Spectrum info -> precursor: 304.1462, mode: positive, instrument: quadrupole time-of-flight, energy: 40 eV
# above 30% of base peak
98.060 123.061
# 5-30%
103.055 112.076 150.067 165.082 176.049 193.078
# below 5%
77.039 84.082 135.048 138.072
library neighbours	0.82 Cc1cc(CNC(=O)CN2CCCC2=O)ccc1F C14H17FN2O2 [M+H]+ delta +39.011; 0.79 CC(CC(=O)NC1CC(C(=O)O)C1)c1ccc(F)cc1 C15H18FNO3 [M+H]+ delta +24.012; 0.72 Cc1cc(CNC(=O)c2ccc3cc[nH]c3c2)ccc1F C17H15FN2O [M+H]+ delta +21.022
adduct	[M+H]+
formula	C16H18FN3O2
smiles	o1nc(Cc2cccc(C)c2F)nc1C1(C)CCC(=O)NC1
name	5-{3-[(2-fluoro-3-methylphenyl)methyl]-1,2,4-oxadiazol-5-yl}-5-methylpiperidin-2-one
